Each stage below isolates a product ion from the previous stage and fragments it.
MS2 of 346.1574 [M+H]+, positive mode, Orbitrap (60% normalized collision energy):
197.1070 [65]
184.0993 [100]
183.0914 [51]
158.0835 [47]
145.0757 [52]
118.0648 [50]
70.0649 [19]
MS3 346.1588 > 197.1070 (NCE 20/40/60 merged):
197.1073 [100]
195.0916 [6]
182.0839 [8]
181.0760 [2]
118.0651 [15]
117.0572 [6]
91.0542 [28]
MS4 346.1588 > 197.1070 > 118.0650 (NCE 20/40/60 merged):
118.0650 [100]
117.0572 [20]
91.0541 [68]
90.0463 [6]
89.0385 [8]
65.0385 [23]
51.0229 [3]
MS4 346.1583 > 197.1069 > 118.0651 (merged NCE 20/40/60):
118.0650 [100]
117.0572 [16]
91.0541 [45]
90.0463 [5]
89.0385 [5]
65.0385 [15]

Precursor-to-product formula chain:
C18H24N3O2S+ -(C5H11NO2S)-> C13H13N2+
What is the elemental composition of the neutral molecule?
C18H23N3O2S
Report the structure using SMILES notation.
O=S(=O)(CCC1CC1)N1CCCC1c1ncc(-c2ccccc2)[nH]1
